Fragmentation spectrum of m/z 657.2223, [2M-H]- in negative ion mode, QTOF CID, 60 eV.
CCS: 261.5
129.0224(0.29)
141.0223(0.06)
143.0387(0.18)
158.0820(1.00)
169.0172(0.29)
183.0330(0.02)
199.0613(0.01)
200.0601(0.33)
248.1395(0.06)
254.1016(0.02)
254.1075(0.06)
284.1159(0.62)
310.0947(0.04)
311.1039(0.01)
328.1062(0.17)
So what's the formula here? C14H20ClN3O4. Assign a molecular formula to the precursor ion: C28H39Cl2N6O8-. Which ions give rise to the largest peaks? 328.1062 C14H19ClN3O4-; 248.1395 C13H18N3O2-; 200.0601 C8H11ClN3O-; 169.0172 C7H6ClN2O-; 158.0820 C7H12NO3-; 143.0387 C6H8ClN2-; 141.0223 C6H6ClN2-; 129.0224 C5H6ClN2-. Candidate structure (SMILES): Cc1nn(CC(=O)N(CC(=O)O)C2CCOCC2)c(C)c1Cl.
